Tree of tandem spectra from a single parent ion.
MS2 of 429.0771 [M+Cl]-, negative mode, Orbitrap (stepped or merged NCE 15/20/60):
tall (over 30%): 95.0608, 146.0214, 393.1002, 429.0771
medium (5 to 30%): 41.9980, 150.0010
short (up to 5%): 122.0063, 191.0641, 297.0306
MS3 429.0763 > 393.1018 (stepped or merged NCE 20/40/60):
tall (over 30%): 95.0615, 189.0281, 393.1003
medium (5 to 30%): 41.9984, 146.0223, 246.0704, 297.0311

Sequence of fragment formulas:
C18H17ClF3N4OS- -(ClH)-> C18H16F3N4OS-
formula	C18H17F3N4OS
smiles	c1nc(C(F)(F)F)ccc1C(=O)NCC(c1ccsc1)n1nc(C)cc1C
